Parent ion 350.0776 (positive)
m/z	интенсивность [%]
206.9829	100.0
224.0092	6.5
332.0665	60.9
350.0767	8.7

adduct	[M+H]+
candidate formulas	C14H7F4N7 (+1.2 ppm), C15H12FN3O6 (-2.0 ppm), C15H15ClF3NO3 (+3.1 ppm), C17H12N5O2P (-7.3 ppm), C13H9F2N7O3 (-9.1 ppm); 105 CHNOPSFCl formulas within 10 ppm
formula	C15H15ClF3NO3
fragments	332.0665 C15H14ClF3NO2+; 224.0092 C8H6ClF3NO+; 206.9829 C8H3ClF3O+
rdbe	7
groups	carboxylic acid, amide, benzene ring, trifluoromethyl, aryl chloride
smiles	O=C(NC1CCC(C(=O)O)CC1)c1cc(Cl)cc(C(F)(F)F)c1
instrument	Bruker timsTOF Pro 2
collision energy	20 eV
ccs	178.8
